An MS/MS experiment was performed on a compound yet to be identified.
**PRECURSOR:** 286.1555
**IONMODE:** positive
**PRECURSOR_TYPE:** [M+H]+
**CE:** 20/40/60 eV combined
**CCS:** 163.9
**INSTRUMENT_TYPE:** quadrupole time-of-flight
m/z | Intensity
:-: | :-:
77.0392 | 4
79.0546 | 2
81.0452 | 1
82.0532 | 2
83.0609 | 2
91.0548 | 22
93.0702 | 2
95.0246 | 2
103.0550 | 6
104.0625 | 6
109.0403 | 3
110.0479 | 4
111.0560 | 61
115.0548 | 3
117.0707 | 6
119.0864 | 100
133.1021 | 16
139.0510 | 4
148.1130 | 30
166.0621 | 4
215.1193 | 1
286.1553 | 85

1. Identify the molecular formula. C16H19N3O2
2. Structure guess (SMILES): COc1nccc(C(=O)N(C)Cc2cc(C)ccc2C)n1
